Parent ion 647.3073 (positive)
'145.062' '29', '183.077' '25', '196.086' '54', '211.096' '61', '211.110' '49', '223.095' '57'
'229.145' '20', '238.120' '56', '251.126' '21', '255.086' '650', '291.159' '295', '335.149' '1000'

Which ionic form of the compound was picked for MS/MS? [2M+Na]+
Neutral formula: C17H20N4O2
Sum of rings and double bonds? 10
Putative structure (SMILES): c1(C)cc(C)nc(-n2cc(C(=O)OC3(C4CC4)CC3)c(C)n2)n1
Which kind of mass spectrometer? Bruker timsTOF Pro 2
Which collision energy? 60 eV
CCS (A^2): 271.8
